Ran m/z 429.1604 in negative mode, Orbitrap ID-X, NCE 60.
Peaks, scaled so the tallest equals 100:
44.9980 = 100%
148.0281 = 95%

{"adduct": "[M+HCOO]-", "candidate_formulas": "C20H30ClO3P (+0.2 ppm), C20H24N4O2S (+0.5 ppm), C17H31ClFO4P (-2.7 ppm), C17H22F6N2O (-3.7 ppm), C16H32O6S2 (-4.8 ppm); 49 CHNOPSFCl formulas within 5 ppm", "formula": "C20H24N4O2S", "smiles": "Cc1csc(N2CCN(C(=O)c3ccc(C(=O)NC4CC4)cc3)CC2C)n1"}
